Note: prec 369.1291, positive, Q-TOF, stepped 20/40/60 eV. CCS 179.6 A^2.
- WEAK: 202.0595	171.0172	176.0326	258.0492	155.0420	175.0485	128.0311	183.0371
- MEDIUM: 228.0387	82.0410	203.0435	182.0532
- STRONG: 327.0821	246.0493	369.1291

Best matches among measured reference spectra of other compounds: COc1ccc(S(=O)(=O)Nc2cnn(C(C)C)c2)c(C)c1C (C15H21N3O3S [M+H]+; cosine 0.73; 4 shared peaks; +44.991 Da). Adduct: [M+H]+. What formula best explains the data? C15H15F3N6O2. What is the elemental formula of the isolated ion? C15H16F3N6O2+. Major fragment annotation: 327.0821 C12H10F3N6O2+, 246.0493 C9H7F3N3O2+, 228.0387 C9H5F3N3O+, 202.0595 C8H7F3N3+. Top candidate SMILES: n1cnc(Cn2c(=O)c3ccc(C(F)(F)F)nc3n(C)c2=O)n1C(C)C.
